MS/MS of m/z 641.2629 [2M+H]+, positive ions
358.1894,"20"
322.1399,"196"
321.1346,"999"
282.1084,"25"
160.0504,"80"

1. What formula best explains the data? C18H16N4O2
2. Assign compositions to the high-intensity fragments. 321.1346 C18H17N4O2+; 160.0504 C8H6N3O+
3. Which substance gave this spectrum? N,3-dimethyl-N-[4-(prop-2-yn-1-yloxy)phenyl]-3H-imidazo[4,5-b]pyridine-6-carboxamide
4. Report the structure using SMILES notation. C#CCOc1ccc(N(C)C(=O)c2cnc3c(c2)ncn3C)cc1
5. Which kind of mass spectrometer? Bruker timsTOF Pro 2
6. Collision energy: 40 eV
7. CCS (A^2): 253.6
